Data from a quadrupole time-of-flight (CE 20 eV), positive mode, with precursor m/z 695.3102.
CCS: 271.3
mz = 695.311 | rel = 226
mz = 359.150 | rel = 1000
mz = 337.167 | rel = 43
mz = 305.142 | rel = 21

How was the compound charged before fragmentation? [2M+Na]+. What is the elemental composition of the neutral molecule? C16H21FN4O3. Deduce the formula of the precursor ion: C32H42F2N8NaO6+.
